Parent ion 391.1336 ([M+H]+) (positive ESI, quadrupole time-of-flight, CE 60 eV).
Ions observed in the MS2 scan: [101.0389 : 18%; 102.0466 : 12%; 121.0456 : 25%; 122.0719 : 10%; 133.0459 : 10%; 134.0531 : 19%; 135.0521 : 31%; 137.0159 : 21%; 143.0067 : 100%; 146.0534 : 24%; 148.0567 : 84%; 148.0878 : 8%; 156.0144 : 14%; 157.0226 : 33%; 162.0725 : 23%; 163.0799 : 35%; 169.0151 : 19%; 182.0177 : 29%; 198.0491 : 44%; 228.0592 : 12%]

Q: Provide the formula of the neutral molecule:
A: C19H20ClFN4O2
Q: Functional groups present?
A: tertiary amine; benzene ring; morpholine; pyrazole; aryl fluoride; aryl chloride
Q: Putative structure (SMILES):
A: Cc1c(-c2cc(CN3CCOC(c4ccc(F)c(Cl)c4)C3)on2)cnn1C
